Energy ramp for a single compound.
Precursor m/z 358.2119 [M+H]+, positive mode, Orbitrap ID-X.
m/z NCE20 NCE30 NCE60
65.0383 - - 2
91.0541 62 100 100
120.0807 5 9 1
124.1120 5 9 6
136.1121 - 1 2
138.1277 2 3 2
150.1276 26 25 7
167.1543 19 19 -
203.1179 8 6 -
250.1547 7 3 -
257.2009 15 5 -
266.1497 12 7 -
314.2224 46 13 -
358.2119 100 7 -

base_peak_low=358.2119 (C20H28N3O3+); base_peak_high=91.0541 (C7H7+)
- Fragment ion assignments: 314.2224 C19H28N3O+; 266.1497 C13H20N3O3+; 167.1543 C10H19N2+; 150.1276 C10H16N+; 91.0541 C7H7+
- So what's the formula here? C20H27N3O3
- What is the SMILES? O=C(NCC(=O)N1CC(N2CC3CCCC3C2)C1)OCc1ccccc1
